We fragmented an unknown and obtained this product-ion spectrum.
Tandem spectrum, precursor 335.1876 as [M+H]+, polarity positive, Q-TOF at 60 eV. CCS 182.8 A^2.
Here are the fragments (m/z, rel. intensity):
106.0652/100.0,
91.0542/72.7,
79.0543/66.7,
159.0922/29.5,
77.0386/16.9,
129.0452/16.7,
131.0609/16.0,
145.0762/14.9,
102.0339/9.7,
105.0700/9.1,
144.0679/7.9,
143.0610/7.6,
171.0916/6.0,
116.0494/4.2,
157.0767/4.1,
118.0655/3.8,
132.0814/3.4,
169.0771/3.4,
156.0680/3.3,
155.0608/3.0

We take [M+H]+, so the intact neutral weighs 335.1876 - 1.0073 = 334.1803 Da.
formula_candidates=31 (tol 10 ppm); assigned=C20H22N4O; error=+2.9 ppm; rdbe=12
Assigned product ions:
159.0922 C10H11N2+, loss of C10H12N2O
106.0652 C7H8N+, loss of C13H15N3O
91.0542 C7H7+, loss of C13H16N4O; benzyl/tropylium
79.0543 C6H7+, loss of C14H16N4O
77.0386 C6H5+, loss of C14H18N4O; phenyl
Annotation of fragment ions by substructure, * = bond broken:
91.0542 *C(*)c1ccccc1
79.0543 *c1ccccc1
77.0386 *c1ccccc1
Compound: 2-[4-(4-cyanophenyl)-1,4-diazepan-1-yl]-2-phenylacetamide. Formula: C20H22N4O. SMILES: c1(C(C(N)=O)N2CCCN(c3ccc(C#N)cc3)CC2)ccccc1.
